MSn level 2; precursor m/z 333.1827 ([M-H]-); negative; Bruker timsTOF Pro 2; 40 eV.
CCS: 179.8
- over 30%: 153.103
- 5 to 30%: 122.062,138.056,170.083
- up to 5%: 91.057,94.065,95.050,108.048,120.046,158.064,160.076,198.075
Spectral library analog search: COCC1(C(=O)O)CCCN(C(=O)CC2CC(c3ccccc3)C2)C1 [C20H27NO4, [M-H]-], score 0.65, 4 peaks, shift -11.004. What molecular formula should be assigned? C18H26N2O4. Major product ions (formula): 170.083 C8H12NO3-, 153.103 C8H13N2O-, 138.056 C7H8NO2-, 122.062 C7H8NO-, 94.065 C6H8N-, 91.057 C7H7-. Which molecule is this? 2-(methoxymethyl)-1-({methyl[(2-methylphenyl)methyl]carbamoyl}methyl)pyrrolidine-2-carboxylic acid. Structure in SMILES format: COCC1(C(=O)O)CCCN1CC(=O)N(C)Cc1ccccc1C.
